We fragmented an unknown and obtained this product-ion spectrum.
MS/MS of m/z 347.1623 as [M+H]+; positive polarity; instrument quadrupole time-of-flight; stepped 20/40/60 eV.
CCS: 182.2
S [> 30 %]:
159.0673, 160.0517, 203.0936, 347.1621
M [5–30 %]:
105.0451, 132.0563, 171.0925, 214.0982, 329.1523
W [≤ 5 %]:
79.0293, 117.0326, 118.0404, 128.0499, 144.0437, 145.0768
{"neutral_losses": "H2O (water) to 329.1523", "formula": "C19H18N6O", "smiles": "Cc1nn2cccnc2c1C(=O)NCCNc1ccc2ccccc2n1"}
